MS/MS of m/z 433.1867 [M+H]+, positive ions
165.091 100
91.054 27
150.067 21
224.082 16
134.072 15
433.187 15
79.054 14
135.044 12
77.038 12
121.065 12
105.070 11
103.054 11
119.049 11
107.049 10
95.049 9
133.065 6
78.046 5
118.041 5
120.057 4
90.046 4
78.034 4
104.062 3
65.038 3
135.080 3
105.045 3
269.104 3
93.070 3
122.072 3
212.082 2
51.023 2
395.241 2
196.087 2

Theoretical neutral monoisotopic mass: 432.1798. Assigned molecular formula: C24H24N4O4. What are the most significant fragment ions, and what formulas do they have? 165.091 C10H13O2+, 150.067 C9H10O2+, 91.054 C7H7+. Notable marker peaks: 91.054 = benzyl/tropylium, 77.038 = phenyl. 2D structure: COc1ccc(C(C)NC(=O)Cn2c(=O)n(-c3ccccc3)c3ncccc32)cc1OC. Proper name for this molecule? N-[1-(3,4-DIMETHOXYPHENYL)ETHYL]-2-{2-OXO-3-PHENYL-1H,2H,3H-IMIDAZO[4,5-B]PYRIDIN-1-YL}ACETAMIDE. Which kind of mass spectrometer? Orbitrap ID-X, MSn scans merged into one pseudo-MS2. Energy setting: merged NCE 20/30/40/60.
